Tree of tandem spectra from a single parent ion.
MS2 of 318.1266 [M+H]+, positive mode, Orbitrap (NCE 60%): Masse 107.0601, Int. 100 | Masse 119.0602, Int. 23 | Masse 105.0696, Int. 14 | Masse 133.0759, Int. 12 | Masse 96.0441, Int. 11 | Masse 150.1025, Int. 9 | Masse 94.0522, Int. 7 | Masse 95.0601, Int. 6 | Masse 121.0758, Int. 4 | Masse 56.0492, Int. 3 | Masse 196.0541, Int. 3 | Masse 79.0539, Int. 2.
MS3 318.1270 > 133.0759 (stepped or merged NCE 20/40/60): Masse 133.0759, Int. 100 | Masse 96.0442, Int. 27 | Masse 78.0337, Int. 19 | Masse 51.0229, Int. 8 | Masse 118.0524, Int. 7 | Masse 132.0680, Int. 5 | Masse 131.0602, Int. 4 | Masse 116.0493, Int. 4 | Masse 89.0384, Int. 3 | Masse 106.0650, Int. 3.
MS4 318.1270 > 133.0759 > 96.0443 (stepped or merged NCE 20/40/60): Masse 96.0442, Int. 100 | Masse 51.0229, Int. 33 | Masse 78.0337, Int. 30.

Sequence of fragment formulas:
C16H20N3O2S+ -(C8H11NO2S)-> C8H9N2+
Q: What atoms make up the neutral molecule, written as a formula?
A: C16H19N3O2S
Q: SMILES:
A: O=S(=O)(CCc1ccccc1)NC1CN(c2ccccn2)C1
